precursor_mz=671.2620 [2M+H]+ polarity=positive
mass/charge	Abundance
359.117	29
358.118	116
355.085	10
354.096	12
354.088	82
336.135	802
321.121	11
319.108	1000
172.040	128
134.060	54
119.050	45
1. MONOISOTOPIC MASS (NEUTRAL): 335.1270
2. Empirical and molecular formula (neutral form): C19H17N3O3
3. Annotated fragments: 336.135 C19H18N3O3+, 319.108 C19H15N2O3+, 172.040 C10H6NO2+
4. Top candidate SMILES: c1c(CN(C)C(=O)c2ccc(-c3cnco3)cc2)cccc1C(N)=O
5. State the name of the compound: N-[(3-carbamoylphenyl)methyl]-N-methyl-4-(1,3-oxazol-5-yl)benzamide
6. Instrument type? Bruker timsTOF Pro 2
7. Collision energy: 20/40/60 eV combined
8. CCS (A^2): 254.3
